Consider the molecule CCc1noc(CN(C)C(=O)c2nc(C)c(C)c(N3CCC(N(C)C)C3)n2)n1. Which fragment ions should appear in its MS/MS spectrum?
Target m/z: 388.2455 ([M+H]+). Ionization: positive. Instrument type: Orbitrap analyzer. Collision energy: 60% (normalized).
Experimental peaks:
58.0649 14 C3H8N+
70.0649 42 C4H8N+
98.0962 12 C6H12N+
109.0758 15 C6H9N2+
133.0758 10 C8H9N2+
134.0711 13 C7H8N3+
146.0711 13 C8H8N3+
148.0867 15 C8H10N3+
150.1024 8 C8H12N3+
152.0815 11 C7H10N3O+
157.0758 14 C10H9N2+
162.1024 16 C9H12N3+
174.1025 43 C10H12N3+
176.1184 13 C10H14N3+
189.1134 32 C10H13N4+
191.1290 16 C10H15N4+
192.0764 9
203.1290 41 C11H15N4+
204.1369 100 C11H16N4+
205.1083 16 C10H13N4O+
